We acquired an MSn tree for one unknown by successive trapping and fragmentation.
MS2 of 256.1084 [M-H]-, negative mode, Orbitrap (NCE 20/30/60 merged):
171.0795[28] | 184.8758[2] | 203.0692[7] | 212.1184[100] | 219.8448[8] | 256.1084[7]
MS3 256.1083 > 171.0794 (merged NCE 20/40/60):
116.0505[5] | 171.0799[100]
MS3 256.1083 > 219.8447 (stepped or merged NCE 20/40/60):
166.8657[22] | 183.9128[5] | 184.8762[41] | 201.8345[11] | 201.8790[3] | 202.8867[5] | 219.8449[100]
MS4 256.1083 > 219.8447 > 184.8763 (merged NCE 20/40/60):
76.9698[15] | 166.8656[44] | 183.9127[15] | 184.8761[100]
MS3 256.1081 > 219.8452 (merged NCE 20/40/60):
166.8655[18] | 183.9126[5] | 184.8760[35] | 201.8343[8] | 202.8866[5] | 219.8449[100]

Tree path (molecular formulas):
C14H14N3O2- -(C4H5O2)-> C10H9N3-
{"formula": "C14H15N3O2", "smiles": "Cc1cccc(-c2nnc3n2CC(C(=O)O)CC3)c1"}
